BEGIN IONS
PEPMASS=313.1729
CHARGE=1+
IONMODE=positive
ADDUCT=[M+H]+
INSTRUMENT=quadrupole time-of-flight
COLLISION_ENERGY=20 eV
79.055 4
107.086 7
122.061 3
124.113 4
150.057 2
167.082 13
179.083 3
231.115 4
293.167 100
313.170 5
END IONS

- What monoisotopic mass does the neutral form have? 312.1649
- What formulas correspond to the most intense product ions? 293.167 C16H22FN2O2+, 167.082 C8H11N2O2+, 107.086 C8H11+
- Which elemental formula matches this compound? C16H22F2N2O2
- What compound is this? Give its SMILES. O=C(NCCC1CCC(F)(F)CC1)c1onc2c1CCCC2
- Library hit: N-[2-(4,4-difluorocyclohexyl)ethyl]-4,5,6,7-tetrahydro-2,1-benzoxazole-3-carboxamide
